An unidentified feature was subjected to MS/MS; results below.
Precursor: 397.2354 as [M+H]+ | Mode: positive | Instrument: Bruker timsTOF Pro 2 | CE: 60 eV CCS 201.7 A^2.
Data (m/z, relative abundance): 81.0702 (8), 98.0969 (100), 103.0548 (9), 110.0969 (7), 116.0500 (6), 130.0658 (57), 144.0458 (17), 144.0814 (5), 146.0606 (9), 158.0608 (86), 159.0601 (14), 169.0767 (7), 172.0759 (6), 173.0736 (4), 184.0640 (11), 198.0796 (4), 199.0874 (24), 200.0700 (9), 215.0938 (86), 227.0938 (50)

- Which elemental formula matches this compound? C21H28N6O2
- Deduced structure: CCNC(=O)C1(NCc2nnc3n(C)c(=O)c4cc(C)ccc4n23)CCCCC1
